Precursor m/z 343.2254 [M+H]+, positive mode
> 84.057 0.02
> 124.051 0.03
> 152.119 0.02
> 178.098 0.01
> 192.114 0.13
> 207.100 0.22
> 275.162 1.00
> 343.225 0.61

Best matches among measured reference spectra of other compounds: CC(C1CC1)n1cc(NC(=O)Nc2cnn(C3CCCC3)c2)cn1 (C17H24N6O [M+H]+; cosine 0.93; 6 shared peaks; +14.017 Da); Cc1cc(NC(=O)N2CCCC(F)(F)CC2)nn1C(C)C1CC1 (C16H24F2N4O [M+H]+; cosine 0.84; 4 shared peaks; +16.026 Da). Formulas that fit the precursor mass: C18H26N6O (+3.8 ppm), C13H26F4N6 (+7.6 ppm), C17H30N2O5 (+7.7 ppm); 24 CHNOPSFCl formulas within 10 ppm. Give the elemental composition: C18H26N6O. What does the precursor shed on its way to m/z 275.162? C5H8. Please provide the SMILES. Cc1c(NC(=O)Nc2cnn(C(C)C3CC3)c2)cnn1C1CCCC1. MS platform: Bruker timsTOF Pro 2. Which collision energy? 20 eV. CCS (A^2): 195.8.
